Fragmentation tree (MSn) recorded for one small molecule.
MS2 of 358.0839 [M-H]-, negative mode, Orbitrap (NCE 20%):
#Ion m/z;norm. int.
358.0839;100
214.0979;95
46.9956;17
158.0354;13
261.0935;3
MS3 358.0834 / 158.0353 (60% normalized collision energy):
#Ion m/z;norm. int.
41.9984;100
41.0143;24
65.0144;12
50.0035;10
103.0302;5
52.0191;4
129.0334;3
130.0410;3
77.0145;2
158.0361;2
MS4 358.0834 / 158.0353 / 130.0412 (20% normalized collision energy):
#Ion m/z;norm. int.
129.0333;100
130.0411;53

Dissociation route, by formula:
C15H15F3N3O2S-, minus C7H11F3OS gives C8H4N3O-, minus CO gives C7H4N3-
FORMULA	C15H16F3N3O2S
SMILES	CSCC(C)(C)C(=O)Nc1ccc(-c2noc(C(F)(F)F)n2)cc1
